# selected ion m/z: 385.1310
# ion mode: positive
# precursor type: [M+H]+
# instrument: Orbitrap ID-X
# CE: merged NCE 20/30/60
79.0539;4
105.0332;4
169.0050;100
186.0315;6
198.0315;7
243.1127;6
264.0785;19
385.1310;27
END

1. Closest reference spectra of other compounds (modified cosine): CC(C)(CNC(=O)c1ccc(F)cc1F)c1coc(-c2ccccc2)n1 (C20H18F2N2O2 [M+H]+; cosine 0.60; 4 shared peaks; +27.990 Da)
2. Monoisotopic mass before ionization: 384.1241
3. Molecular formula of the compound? C21H21ClN2O3
4. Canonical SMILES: COc1cc(Cl)ccc1C(=O)N1CC2CC(NC(=O)c3ccccc3)C1C2
